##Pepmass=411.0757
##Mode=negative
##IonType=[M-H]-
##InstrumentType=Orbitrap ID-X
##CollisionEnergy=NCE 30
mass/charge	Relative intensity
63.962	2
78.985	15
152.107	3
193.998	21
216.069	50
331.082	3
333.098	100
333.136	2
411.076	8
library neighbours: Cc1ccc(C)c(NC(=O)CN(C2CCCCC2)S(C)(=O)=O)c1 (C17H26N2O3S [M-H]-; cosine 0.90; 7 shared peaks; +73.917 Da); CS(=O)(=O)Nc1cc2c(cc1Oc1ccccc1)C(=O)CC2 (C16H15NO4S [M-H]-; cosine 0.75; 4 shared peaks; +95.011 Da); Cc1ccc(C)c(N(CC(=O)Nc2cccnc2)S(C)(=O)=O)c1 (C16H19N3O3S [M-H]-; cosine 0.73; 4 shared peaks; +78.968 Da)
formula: C16H20ClF3N2O3S
precursor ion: C16H19ClF3N2O3S-
smiles: CS(=O)(=O)N(CC(=O)Nc1cc(C(F)(F)F)ccc1Cl)C1CCCCC1
